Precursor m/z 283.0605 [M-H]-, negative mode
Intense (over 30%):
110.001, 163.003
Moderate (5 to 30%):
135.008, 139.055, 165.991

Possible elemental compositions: C14H14F2O2S (-1.7 ppm), C11H12F4O4 (+2.1 ppm), C16H12O5 (-2.5 ppm); 22 CHNOPSFCl formulas within 5 ppm
Determine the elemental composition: C16H12O5
Which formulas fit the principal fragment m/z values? 163.003 C8H3O4-
Which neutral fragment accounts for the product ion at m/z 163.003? C8H8O
Structure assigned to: Wogonin
Best-matching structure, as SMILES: c1cccc(-c2cc(=O)c3c(O)cc(O)c(OC)c3o2)c1
Instrument: Orbitrap ID-X
Which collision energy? NCE 60
